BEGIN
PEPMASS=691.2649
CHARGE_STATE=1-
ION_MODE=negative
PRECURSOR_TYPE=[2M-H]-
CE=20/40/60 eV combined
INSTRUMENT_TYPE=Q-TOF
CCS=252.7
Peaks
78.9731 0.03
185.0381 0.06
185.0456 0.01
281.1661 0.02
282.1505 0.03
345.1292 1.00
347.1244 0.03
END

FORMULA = C18H22N2O3S
NAME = 2-methyl-3-(4-methylphenyl)-N-[3-(sulfamoylmethyl)phenyl]propanamide
SMILES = Cc1ccc(CC(C)C(=O)Nc2cccc(CS(N)(=O)=O)c2)cc1
